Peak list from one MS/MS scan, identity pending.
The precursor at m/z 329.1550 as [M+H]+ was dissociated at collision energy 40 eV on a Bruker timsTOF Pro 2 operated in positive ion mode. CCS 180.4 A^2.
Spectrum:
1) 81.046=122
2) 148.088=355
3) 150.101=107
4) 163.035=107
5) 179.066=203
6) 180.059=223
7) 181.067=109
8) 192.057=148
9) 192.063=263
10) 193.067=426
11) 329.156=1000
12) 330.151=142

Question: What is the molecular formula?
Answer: C16H20N6S
Question: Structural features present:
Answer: piperidine; thiophene; pyrazole; pyrimidine
Question: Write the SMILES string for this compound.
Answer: Cc1nc(N2CCC(c3cc(N)[nH]n3)CC2)c2c(C)csc2n1
